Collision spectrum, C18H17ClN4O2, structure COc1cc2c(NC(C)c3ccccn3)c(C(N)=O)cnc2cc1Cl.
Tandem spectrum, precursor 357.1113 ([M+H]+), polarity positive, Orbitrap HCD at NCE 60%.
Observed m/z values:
above 30% of base peak: [235.0267	106.0647	192.0208]
5-30%: [279.0559	96.0440]
below 5%: [322.0742	307.0507	220.0034	253.0372	78.0334	193.0162	207.0319	234.0427]
